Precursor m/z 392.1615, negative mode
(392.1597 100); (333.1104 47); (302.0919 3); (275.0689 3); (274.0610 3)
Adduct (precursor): [M-H]-. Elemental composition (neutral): C22H23N3O4. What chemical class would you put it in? Organoheterocyclic compounds > Diazanaphthalenes > Benzodiazines. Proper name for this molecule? Erlotinib. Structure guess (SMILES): C(#C)c1cccc(Nc2ncnc3cc(OCCOC)c(OCCOC)cc23)c1. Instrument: Orbitrap ID-X. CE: 20% (normalized).
